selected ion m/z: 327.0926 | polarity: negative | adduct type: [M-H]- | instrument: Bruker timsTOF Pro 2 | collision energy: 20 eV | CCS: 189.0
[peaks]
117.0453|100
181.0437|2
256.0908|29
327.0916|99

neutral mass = 328.0994
formula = C16H16N4O2S
smiles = CC(C)c1nc(CNC(=O)C(=O)Nc2ccc(C#N)cc2)cs1
